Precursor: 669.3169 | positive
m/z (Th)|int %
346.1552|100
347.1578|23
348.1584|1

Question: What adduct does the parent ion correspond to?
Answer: [2M+Na]+
Question: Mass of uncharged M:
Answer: 323.1645
Question: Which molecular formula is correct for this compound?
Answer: C16H22FN3O3
Question: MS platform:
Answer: Bruker timsTOF Pro 2
Question: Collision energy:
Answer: 20 eV
Question: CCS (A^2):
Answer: 259.6
